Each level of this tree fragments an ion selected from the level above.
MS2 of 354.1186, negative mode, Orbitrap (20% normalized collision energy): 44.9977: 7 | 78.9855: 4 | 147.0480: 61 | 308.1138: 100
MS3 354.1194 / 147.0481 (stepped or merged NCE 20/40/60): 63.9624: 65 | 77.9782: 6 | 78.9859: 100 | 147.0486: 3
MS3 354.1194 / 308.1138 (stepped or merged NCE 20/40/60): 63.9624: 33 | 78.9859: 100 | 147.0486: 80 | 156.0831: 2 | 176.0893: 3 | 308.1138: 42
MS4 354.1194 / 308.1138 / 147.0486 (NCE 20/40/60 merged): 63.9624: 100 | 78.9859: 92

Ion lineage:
C14H22F2NO5S-, minus C8H11F2NO3 gives C6H11O2S-
C14H22F2NO5S-, minus CH2O2 gives C13H20F2NO3S-, minus C7H9F2NO gives C6H11O2S-
- Ionized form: [M+HCOO]-
- What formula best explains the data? C13H21F2NO3S
- Which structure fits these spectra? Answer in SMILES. O=C(CS(=O)(=O)C1CCCC1)NC1CCC(F)(F)CC1
